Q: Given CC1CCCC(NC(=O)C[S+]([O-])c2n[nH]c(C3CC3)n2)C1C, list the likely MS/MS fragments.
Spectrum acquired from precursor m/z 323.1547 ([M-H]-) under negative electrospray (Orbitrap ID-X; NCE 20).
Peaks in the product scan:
323.153 = 100 C15H23N4O2S-, 155.015 = 58, 140.028 = 29 C5H6N3S-, 305.143 = 20 C15H21N4OS-, 60.975 = 15 CHOS-, 277.148 = 10 C14H21N4S-, 108.056 = 9 C5H6N3-, 214.089 = 6 C8H14N4OS-.
